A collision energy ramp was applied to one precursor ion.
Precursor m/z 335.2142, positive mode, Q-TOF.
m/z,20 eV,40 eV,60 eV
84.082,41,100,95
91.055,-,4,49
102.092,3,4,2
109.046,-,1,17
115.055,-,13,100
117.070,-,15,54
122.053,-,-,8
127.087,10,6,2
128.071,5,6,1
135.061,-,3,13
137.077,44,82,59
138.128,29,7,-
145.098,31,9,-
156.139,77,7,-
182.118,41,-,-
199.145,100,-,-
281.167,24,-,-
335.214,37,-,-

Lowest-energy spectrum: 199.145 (C10H19N2O2+) on top. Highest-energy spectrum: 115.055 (C9H7+) on top.
What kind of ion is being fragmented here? [M+H]+
Assign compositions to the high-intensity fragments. 281.167 C15H22FN2O2+; 199.145 C10H19N2O2+; 182.118 C10H16NO2+; 156.139 C9H18NO+; 145.098 C6H13N2O2+; 138.128 C9H16N+; 137.077 C9H10F+; 135.061 C9H8F+
Best-fit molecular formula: C19H27FN2O2
Give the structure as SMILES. Cc1cc(C(C)NC(=O)N2CCCC(OC3CCC3)C2)ccc1F
